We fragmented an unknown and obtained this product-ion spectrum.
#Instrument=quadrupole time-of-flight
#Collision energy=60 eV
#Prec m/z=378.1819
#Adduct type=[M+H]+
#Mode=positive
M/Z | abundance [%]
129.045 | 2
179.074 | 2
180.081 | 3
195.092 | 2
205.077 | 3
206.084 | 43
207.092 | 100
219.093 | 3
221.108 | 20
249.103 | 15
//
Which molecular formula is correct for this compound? C22H23N3O3. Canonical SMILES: CC1(C(=O)O)CCN(C(=O)CCc2nc3ccccc3n2-c2ccccc2)C1.
